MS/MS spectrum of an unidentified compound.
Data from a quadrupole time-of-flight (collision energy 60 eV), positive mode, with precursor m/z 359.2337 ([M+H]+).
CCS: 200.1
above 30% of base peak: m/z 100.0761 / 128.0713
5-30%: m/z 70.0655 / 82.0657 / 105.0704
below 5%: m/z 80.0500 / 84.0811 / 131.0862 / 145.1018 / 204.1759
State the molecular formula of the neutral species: C21H30N2O3
Compound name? (2R)-1-(2-{4-[2-(4-methylphenyl)ethyl]piperidin-1-yl}-2-oxoethyl)pyrrolidine-2-carboxylic acid
2D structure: Cc1ccc(CCC2CCN(C(=O)CN3CCCC3C(=O)O)CC2)cc1
